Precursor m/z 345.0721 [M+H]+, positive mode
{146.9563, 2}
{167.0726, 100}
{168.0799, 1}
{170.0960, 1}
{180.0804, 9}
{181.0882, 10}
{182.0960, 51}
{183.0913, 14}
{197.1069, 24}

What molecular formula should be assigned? C17H16N2O2S2
Assigned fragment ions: 197.1069 C13H13N2+; 182.0960 C13H12N+; 167.0726 C12H9N+
What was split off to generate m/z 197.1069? C4H4O2S2
Structure, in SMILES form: Cc1cccc(-c2ncccc2CNS(=O)(=O)c2cccs2)c1
Identify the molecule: N-{[2-(3-METHYLPHENYL)PYRIDIN-3-YL]METHYL}THIOPHENE-2-SULFONAMIDE
Which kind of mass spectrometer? Orbitrap ID-X
Energy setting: 60% (normalized)
